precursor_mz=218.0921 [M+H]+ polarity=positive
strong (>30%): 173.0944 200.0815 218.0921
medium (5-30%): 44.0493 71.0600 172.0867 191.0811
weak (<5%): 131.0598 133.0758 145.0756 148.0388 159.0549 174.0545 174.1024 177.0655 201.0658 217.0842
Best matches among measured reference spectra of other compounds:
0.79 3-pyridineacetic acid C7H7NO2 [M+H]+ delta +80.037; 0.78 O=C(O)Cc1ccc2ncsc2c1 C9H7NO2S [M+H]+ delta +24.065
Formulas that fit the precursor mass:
C11H11N3O2 (-1.4 ppm), C8H15ClF3N (+1.4 ppm), C6H12ClN7 (+2.5 ppm), C6H11F4N3O (+4.6 ppm)
Which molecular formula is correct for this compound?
C11H11N3O2
Note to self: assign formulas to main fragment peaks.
200.0815 C11H10N3O+, 173.0944 C10H11N3+, 172.0867 C10H10N3+
Neutral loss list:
H2O (water) to 200.0815; CH2O2 (formic acid (or H2O + CO)) to 172.0867
Structure, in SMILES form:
Cn1cc(Nc2cccc(C(=O)O)c2)cn1
Instrument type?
Orbitrap ID-X
CE:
20% (normalized)
